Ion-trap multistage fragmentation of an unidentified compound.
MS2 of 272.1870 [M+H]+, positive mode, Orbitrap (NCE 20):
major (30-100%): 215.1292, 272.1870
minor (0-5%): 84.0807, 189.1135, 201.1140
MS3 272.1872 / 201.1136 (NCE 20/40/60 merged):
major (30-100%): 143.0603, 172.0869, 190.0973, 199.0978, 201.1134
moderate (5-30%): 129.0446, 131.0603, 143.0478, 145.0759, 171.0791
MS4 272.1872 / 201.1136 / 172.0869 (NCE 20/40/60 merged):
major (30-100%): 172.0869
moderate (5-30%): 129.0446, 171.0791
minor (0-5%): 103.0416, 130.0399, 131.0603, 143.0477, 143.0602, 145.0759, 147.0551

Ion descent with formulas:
C15H22N5+, minus C4H9N gives C11H13N4+, minus CH3N gives C10H10N3+
1. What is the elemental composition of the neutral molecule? C15H21N5
2. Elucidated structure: CN1CCN(c2nc(N(C)C)c3ccccc3n2)CC1
